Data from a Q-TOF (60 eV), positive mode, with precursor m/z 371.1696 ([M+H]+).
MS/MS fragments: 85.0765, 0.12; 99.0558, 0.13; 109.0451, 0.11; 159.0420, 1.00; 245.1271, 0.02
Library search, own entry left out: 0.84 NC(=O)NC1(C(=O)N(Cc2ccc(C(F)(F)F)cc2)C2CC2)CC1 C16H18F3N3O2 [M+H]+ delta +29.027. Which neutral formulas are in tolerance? C20H23FN4S (-1.1 ppm), C14H31ClN4OS2 (-1.2 ppm), C17H21F3N4O2 (+1.8 ppm), C15H26F3N2O3P (-2.7 ppm); 79 CHNOPSFCl formulas within 10 ppm. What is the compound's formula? C17H21F3N4O2. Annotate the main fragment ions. 159.0420 C8H6F3+, 109.0451 C7H6F+, 99.0558 C4H7N2O+, 85.0765 C4H9N2+. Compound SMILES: O=C(N1CCN(Cc2cccc(C(F)(F)F)c2)CC1)C1(NC(N)=O)CC1. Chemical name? [1-(4-{[3-(trifluoromethyl)phenyl]methyl}piperazine-1-carbonyl)cyclopropyl]urea.
